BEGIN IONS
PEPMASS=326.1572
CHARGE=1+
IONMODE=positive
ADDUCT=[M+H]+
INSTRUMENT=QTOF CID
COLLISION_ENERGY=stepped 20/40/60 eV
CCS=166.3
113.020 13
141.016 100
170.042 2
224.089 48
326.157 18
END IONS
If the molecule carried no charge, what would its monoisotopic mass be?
325.1489
Ion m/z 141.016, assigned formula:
C7H3F2O+
What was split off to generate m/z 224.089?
C5H10O2
From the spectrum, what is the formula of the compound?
C17H21F2NO3
Give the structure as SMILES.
C1(COC2CCN(C(=O)c3ccc(F)cc3F)CC2)CCOC1
Compound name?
1-(2,4-difluorobenzoyl)-4-[(oxolan-3-yl)methoxy]piperidine
